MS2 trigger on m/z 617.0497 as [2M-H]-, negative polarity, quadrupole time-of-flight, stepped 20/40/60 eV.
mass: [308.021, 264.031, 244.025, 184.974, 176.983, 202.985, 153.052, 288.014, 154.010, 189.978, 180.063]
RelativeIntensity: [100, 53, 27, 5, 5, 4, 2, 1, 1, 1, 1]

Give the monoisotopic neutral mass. 309.0283. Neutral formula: C11H10F3NO4S. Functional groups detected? carboxylic acid, sulfonamide, benzene ring, pyrrolidine, aryl fluoride. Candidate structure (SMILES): N1(S(=O)(=O)c2ccc(F)c(F)c2F)CCC(C(=O)O)C1.
